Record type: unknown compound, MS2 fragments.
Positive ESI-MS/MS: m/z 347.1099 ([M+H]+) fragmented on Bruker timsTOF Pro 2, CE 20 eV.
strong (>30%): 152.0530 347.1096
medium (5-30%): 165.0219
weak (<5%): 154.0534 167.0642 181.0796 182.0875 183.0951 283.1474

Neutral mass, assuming [M+H]+: 347.1099 - 1.0073 = 346.1026 Da.
Taking C14H22N2O4S2 from the 94 candidates at 10 ppm (+1.5 ppm error, RDBE 5).
Interpretation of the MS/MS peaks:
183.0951 C9H15N2S+, loss of C5H8O4S
182.0875 C9H14N2S+, loss of C5H9O4S
165.0219 C5H9O4S+, loss of C9H14N2S
152.0530 C8H10NS+, loss of C6H13NO4S
Putative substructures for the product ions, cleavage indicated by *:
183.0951 *N(C)C1CCCc2nc(C)sc21
182.0875 *N(C)C1CCCc2nc(C)sc21
165.0219 *S(=O)(=O)CC(C)C(=O)OC
152.0530 *C1CCCc2nc(C)sc21
Assigned: methyl 2-methyl-3-[methyl(2-methyl-4,5,6,7-tetrahydro-1,3-benzothiazol-7-yl)sulfamoyl]propanoate / C14H22N2O4S2 / COC(=O)C(C)CS(=O)(=O)N(C)C1CCCc2nc(C)sc21
